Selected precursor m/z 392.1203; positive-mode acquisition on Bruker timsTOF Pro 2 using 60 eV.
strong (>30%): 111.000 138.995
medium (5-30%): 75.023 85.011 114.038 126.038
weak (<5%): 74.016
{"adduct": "[M+H]+", "formula": "C19H22ClN3O2S", "groups": "amide; benzene ring; piperidine; thiazole; aryl chloride", "smiles": "Cc1nc(CCNC(=O)C2CCN(C(=O)c3ccc(Cl)cc3)CC2)cs1"}
